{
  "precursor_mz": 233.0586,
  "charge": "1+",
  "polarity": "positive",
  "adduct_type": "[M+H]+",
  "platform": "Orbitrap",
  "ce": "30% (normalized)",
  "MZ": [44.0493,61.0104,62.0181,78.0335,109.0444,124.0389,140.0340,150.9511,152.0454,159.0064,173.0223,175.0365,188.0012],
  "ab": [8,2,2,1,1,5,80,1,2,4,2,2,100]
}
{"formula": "C8H12N2O4S", "smiles": "CN(C)S(=O)(=O)c1cc(C(=O)O)n(C)c1", "name": "4-(dimethylsulfamoyl)-1-methyl-1H-pyrrole-2-carboxylic acid"}
